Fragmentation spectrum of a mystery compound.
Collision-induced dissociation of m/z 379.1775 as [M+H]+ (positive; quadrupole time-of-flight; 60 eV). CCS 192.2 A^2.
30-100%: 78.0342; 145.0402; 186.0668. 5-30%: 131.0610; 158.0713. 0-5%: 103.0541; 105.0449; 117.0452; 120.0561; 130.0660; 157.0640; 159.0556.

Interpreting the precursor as [M+H]+ gives M = 379.1775 - 1.0073, i.e. 378.1702 Da.
Mass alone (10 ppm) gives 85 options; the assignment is C21H22N4O3, error +2.7 ppm, RDBE 13.
Fragment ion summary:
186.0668 C10H8N3O+, loss of C11H15NO2
158.0713 C9H8N3+, loss of C12H15NO3
78.0342 C5H4N+, loss of C16H19N3O3
What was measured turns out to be CCOC(=O)C(Cc1ccccc1)NC(=O)c1cnn(-c2ccccn2)c1C, i.e. C21H22N4O3.
